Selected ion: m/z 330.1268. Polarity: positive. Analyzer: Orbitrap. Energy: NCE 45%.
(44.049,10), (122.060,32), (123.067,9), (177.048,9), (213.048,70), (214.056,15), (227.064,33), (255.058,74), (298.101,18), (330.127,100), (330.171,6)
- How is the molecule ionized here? [M+H]+
- Uncharged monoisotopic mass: 329.1198
- Neutral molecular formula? C17H19N3O2S
- Key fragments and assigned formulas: 298.101 C16H16N3OS+, 255.058 C14H11N2OS+, 227.064 C13H11N2S+, 214.056 C12H10N2S+, 213.048 C12H9N2S+
- rdbe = 10
- List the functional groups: amide, methoxy, benzene ring, imidazole, thiazole
- Annotated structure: s1cc(CCC(=O)NCCOC)n2cc(-c3ccccc3)nc12
